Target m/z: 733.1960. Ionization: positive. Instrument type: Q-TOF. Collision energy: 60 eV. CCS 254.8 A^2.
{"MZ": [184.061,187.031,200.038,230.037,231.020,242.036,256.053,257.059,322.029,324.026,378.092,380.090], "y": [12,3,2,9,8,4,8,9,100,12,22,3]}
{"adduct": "[2M+Na]+", "formula": "C15H21N3O3S2", "precursor_ion": "C30H42N6NaO6S4+", "fragments": "322.029 C11H13N3NaO3S2+, 242.036 C10H9N3NaOS+", "rdbe": "7", "smiles": "CSc1nc(C(=O)NCCS(=O)(=O)C(C)(C)C)c2ccccn12"}
